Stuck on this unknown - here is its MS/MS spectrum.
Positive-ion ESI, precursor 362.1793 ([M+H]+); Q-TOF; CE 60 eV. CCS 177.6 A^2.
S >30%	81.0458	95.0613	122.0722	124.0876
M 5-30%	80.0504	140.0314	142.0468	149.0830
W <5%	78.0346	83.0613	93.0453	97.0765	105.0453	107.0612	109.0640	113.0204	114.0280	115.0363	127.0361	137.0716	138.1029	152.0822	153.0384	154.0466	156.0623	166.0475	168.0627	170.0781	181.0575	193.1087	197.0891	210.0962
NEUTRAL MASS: 361.1714
PRECURSOR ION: C18H22F2N5O+
FORMULA: C18H21F2N5O
RDBE: 10
GROUPS: amide, aniline nitrogen, benzene ring, pyrimidine, aryl fluoride
SMILES: CNc1nc(C)cc(C(=O)N2CCCN(c3ccc(F)c(F)c3)CC2)n1
